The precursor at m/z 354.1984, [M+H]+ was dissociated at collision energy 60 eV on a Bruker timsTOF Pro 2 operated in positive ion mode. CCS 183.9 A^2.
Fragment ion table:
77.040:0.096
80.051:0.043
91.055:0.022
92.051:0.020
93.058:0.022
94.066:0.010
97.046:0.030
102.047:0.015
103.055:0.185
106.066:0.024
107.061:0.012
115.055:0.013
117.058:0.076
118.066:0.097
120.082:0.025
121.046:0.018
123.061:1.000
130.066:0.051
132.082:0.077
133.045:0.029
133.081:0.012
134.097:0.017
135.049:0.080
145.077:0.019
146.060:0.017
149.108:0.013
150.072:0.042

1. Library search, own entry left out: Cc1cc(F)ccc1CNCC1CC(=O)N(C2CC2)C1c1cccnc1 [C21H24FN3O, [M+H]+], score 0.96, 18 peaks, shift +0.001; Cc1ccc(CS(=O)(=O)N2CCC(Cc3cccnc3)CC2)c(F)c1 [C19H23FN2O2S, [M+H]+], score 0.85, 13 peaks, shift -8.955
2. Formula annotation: C21H24FN3O
3. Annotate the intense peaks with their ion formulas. 150.072 C9H9FN+, 135.049 C8H6FN+, 123.061 C8H8F+
4. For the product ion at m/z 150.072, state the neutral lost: C12H16N2O
5. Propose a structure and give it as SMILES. Cc1ccc(F)cc1CNCC1CC(=O)N(C2CC2)C1c1cccnc1
